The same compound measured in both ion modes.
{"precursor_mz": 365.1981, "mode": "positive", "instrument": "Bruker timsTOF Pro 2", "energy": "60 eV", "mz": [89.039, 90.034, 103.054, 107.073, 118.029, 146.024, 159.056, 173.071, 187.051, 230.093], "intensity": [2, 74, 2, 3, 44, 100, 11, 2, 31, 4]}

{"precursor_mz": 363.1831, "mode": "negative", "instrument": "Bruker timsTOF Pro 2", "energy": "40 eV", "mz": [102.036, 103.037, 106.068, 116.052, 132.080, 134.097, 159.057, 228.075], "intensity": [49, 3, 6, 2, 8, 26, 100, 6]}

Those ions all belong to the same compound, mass 364.1908 from 365.1981 as [M+H]+, 364.1904 from 363.1831 as [M-H]-.
FORMULA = C21H24N4O2
FRAGMENTS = from the [M+H]+ precursor, 230.093 C12H12N3O2+, 187.051 C10H7N2O2+, 159.056 C9H7N2O+, 118.029 C7H4NO+, 90.034 C6H4N+
SMILES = CCN(CCNC(=O)c1ccc(-c2nnc(C)o2)cc1)c1ccccc1C
NAME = N-{2-[ethyl(2-methylphenyl)amino]ethyl}-4-(5-methyl-1,3,4-oxadiazol-2-yl)benzamide
